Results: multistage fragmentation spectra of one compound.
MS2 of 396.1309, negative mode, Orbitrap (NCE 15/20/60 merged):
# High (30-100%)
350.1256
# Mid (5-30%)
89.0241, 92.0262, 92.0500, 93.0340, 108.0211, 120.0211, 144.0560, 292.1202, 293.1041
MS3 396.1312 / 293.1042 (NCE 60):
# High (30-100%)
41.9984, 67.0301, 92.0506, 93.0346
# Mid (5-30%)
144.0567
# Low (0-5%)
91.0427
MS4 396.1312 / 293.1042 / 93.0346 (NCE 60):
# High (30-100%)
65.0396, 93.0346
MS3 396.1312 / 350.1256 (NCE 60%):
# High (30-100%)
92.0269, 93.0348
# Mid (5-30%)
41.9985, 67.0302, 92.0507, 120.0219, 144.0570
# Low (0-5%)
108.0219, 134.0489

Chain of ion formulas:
C19H18N5O5-, minus C3H5NO3 gives C16H13N4O2-, minus C10H8N4O gives C6H5O-
C19H18N5O5-, minus CH2O2 gives C18H16N5O3-
adduct: [M+HCOO]-
formula: C18H17N5O3
smiles: NC(=O)COc1ccc(C(=O)NCc2ccnc(-n3ccnc3)c2)cc1
